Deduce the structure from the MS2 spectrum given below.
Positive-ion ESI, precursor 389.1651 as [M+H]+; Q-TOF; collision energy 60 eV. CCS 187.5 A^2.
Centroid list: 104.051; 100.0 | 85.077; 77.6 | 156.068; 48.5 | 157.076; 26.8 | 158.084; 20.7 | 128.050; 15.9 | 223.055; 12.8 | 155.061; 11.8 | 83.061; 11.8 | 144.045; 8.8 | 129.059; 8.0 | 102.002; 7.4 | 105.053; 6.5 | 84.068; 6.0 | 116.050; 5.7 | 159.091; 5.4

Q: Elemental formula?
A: C19H24N4O3S
Q: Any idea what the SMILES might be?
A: CC(C)(C)C(=O)N1CCN(S(=O)(=O)c2cnc(-c3ccccc3)nc2)CC1
